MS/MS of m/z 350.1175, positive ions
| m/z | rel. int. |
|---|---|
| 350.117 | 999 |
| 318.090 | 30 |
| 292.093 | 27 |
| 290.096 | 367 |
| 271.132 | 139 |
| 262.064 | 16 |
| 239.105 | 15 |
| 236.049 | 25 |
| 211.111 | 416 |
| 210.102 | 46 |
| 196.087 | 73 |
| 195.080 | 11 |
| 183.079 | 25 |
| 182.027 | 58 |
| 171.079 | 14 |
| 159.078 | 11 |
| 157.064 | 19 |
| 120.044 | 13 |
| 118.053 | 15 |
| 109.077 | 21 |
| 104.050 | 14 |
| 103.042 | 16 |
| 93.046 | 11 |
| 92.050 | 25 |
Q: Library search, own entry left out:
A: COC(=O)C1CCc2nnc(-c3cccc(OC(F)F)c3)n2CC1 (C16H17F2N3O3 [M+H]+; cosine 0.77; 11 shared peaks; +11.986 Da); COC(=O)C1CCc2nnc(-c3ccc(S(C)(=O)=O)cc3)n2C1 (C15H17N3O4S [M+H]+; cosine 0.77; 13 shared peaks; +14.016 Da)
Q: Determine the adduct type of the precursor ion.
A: [M+H]+
Q: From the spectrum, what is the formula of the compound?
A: C16H19N3O4S
Q: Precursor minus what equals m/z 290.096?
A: C2H4O2
Q: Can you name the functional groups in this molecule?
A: ester, sulfone, methoxy, benzene ring
Q: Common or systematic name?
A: methyl 3-(4-methanesulfonylphenyl)-5H,6H,7H,8H,9H-[1,2,4]triazolo[4,3-a]azepine-7-carboxylate
Q: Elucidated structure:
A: COC(=O)C1CCc2nnc(-c3ccc(S(C)(=O)=O)cc3)n2CC1
Q: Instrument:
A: Bruker timsTOF Pro 2
Q: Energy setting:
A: stepped 20/40/60 eV
Q: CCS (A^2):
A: 187.6
